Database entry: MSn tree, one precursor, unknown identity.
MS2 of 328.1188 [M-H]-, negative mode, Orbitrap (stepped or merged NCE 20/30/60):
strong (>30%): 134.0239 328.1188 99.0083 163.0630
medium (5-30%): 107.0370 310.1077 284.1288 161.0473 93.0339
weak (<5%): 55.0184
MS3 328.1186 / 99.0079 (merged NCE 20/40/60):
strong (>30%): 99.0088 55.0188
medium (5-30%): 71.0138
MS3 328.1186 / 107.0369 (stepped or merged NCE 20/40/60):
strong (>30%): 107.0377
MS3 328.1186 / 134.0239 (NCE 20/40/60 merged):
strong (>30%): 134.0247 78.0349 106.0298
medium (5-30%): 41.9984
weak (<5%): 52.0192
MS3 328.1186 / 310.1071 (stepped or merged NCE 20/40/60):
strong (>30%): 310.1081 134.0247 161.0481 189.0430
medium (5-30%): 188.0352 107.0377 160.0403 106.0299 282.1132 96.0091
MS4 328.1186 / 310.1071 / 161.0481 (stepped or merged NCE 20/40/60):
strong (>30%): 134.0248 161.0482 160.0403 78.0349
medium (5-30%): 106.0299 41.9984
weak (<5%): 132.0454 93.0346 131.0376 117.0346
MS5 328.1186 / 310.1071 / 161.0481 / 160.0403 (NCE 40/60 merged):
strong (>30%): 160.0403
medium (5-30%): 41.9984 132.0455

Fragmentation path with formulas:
C18H18NO5-, minus C14H15NO2 gives C4H3O3-
C18H18NO5-, minus C12H13O4 gives C6H5NO-
C18H18NO5-, minus C11H14O3 gives C7H4NO2-
C18H18NO5-, minus H2O gives C18H16NO4-, minus C9H9O2 gives C9H7NO2-, minus H gives C9H6NO2-
FORMULA: C18H19NO5
NAME: 4-oxo-4-[4-(2-phenoxyethoxy)anilino]butanoic acid
SMILES: O=C(O)CCC(=O)Nc1ccc(OCCOc2ccccc2)cc1
